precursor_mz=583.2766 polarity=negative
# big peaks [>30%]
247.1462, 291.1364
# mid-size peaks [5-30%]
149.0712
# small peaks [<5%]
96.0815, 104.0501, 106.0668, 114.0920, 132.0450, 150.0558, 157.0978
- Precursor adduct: [2M-H]-
- Empirical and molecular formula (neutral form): C15H20N2O4
- Structure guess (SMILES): O=C(NCc1ccc(C(=O)O)cc1)NC1CCCOCC1
- Instrument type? Bruker timsTOF Pro 2
- Energy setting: 60 eV
- Collision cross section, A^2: 242.8
